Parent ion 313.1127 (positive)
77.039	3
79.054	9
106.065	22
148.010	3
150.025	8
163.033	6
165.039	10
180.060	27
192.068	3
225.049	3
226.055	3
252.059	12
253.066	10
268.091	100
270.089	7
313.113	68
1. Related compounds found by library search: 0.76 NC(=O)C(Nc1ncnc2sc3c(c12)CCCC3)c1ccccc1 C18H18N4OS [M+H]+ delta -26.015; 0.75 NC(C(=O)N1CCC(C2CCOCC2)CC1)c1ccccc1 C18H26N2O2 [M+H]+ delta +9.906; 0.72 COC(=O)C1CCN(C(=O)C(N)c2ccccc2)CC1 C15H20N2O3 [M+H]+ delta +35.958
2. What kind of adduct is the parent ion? [M+H]+
3. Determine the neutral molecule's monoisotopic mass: 312.1045
4. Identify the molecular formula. C16H16N4OS
5. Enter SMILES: CCc1cc2c(NC(C(N)=O)c3ccccc3)ncnc2s1
6. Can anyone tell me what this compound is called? 2-({6-ethylthieno[2,3-d]pyrimidin-4-yl}amino)-2-phenylacetamide
7. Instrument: Bruker timsTOF Pro 2
8. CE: 20/40/60 eV combined
9. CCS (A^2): 176.2
